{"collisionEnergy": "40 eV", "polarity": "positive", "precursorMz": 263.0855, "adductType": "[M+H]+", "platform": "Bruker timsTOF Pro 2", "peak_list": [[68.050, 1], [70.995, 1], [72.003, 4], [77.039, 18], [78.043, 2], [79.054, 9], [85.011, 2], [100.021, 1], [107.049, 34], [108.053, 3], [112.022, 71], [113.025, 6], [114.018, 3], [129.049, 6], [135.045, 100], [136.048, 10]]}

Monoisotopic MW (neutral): 262.0776
Formula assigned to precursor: C13H15N2O2S+
Which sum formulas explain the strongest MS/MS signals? 135.045 C8H7O2+; 112.022 C5H6NS+; 107.049 C7H7O+; 79.054 C6H7+; 77.039 C6H5+
Fragment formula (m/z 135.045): C8H7O2+
Neutral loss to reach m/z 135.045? C5H8N2S
Diagnostic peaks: 77.039 = phenyl
Identify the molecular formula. C13H14N2O2S
What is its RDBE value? 8
List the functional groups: amide, phenol, benzene ring, thiazole
What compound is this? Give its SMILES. Cc1ccc(O)c(C(=O)NCc2nc(C)cs2)c1
